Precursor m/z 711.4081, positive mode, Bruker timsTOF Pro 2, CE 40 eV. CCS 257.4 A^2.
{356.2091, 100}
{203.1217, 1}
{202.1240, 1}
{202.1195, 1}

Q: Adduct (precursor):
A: [2M+H]+
Q: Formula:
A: C19H25N5O2
Q: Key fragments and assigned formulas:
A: 356.2091 C19H26N5O2+
Q: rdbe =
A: 10
Q: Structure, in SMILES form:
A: CCc1ccccc1C(=O)N1CCC(N(C)Cc2cc(=O)[nH]c(N)n2)C1
